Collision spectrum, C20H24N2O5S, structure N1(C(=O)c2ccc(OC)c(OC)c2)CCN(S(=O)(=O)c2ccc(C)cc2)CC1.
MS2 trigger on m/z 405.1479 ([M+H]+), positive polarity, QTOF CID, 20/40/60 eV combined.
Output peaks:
77.0387 6
79.0543 3
94.0415 3
109.0651 2
122.0366 4
137.0603 10
165.0555 100
CCS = 198.8
